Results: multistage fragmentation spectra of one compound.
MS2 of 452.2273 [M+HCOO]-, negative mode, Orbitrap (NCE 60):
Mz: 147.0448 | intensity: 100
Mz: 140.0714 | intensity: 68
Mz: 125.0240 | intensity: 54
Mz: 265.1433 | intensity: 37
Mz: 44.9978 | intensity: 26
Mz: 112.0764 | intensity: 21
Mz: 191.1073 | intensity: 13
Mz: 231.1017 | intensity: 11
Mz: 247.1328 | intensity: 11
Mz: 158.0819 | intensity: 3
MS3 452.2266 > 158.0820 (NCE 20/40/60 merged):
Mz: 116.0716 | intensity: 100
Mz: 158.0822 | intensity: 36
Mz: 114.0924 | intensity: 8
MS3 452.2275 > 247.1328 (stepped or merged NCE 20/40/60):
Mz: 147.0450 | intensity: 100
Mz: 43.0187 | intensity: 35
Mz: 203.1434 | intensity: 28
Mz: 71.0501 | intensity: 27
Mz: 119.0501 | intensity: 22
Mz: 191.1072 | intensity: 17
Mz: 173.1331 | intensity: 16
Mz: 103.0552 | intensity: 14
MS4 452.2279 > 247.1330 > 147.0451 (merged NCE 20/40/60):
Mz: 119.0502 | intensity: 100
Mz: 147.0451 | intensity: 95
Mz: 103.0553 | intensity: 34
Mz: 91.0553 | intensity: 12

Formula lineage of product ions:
C23H34NO8- -(C16H22O5)-> C7H12NO3-
C23H34NO8- -(C8H15NO5)-> C15H19O3- -(C6H12O)-> C9H7O2-
Formula	C22H33NO6
Np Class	Terpenoids / Sesquiterpenoids
Name	Berkedrimane B
Smiles	CC(=O)NC(C(=O)OC1CCC(C)(C)C2CC=C3C(=O)OCC3(O)C12C)C(C)C
Reported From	Penicillium solitum
